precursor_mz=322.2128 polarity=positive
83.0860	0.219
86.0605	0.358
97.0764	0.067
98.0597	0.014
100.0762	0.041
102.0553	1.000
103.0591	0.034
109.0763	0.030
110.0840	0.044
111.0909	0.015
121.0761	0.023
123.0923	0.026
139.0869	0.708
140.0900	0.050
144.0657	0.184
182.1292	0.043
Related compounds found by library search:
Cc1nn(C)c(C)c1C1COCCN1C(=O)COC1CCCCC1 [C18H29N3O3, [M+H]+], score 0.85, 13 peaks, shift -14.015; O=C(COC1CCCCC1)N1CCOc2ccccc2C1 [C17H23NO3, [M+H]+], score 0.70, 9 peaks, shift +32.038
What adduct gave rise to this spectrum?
[M+H]+
Exact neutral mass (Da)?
321.2052
Formula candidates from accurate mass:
C17H27N3O3 (+0.9 ppm), C14H28FN3O4 (-2.7 ppm), C15H32NO4P (-4.3 ppm), C10H24FN9O2 (+5.7 ppm), C15H26F3N3O (+8.5 ppm); 15 CHNOPSFCl formulas within 10 ppm
Give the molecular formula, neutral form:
C17H27N3O3
Identify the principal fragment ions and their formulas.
182.1292 C9H16N3O+, 144.0657 C6H10NO3+, 139.0869 C7H11N2O+, 110.0840 C6H10N2+, 102.0553 C4H8NO2+, 97.0764 C5H9N2+, 86.0605 C4H8NO+, 83.0860 C6H11+
Indicative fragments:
100.0762 = methylene-morpholinium
Canonical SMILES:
Cc1n[nH]c(C)c1C1COCCN1C(=O)COC1CCCCC1
Instrument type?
Bruker timsTOF Pro 2
Which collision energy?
40 eV
Collision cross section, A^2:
183.5
